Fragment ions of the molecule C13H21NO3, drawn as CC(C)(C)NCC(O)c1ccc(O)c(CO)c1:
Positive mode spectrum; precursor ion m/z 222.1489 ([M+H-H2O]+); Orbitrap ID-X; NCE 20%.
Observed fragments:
high (>30%) | 148.076; 166.086
mid (5-30%) | 222.149
low (<5%) | 57.070
